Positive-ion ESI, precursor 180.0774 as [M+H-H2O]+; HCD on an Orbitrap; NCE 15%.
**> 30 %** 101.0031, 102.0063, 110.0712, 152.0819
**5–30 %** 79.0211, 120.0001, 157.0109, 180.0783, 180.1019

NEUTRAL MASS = 197.0800
FORMULA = C8H11N3O3
PRECURSOR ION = C8H10N3O2+
CLASS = Organic acids and derivatives > Carboxylic acids and derivatives > Amino acids, peptides, and analogues
NP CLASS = Amino acids and Peptides > Small peptides > Dipeptides
GROUPS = carboxylic acid; amide; imidazole
SMILES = OC(=O)C(Cc1cnc[nH]1)NC(C)=O
NAME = N-Acetyl-L-histidine
REPORTED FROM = Caenorhabditis elegans
